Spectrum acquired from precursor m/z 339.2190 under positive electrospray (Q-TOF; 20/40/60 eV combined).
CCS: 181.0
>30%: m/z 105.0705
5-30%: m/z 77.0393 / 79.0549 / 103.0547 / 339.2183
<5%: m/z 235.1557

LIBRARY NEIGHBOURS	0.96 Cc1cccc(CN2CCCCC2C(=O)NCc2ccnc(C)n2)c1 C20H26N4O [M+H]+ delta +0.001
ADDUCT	[M+H]+
CANDIDATE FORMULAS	C20H26N4O (+3.1 ppm), C10H24F2N10O (+4.3 ppm), C12H30N6O3S (+5.1 ppm), C19H30O5 (+7.1 ppm), C17H36ClO2P (-7.2 ppm); 23 CHNOPSFCl formulas within 10 ppm
FORMULA	C20H26N4O
FRAGMENTS	105.0705 C8H9+, 79.0549 C6H7+, 77.0393 C6H5+
DIAGNOSTIC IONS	77.0393 = phenyl
GROUPS	amide; tertiary amine; benzene ring; pyrimidine
SMILES	CCc1ncncc1C(=O)N1CCCN(Cc2ccc(C)cc2)CC1
